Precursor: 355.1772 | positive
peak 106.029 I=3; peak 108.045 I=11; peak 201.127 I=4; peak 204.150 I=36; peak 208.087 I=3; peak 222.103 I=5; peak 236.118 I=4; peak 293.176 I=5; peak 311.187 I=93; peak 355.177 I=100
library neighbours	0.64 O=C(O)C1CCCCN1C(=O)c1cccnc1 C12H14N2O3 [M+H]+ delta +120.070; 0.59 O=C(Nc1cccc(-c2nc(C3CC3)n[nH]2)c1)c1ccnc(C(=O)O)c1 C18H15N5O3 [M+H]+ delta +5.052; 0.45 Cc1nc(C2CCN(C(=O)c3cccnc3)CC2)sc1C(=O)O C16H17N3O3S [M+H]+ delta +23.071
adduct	[M+H]+
candidate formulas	C16H31FO3S2 (+0.2 ppm), C19H22N4O3 (+2.1 ppm), C16H29ClF2N2S (-2.5 ppm), C13H23N8O2P (+5.0 ppm), C15H28ClFN2O4 (-6.3 ppm); 51 CHNOPSFCl formulas within 10 ppm
formula	C19H22N4O3
fragments	311.187 C18H23N4O+; 204.150 C12H18N3+; 108.045 C6H6NO+
smiles	CCN1CCN(c2ccccc2NC(=O)c2ccc(C(=O)O)nc2)CC1
name	5-{[2-(4-ethylpiperazin-1-yl)phenyl]carbamoyl}pyridine-2-carboxylic acid
instrument	Bruker timsTOF Pro 2
collision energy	20 eV
ccs	188.8
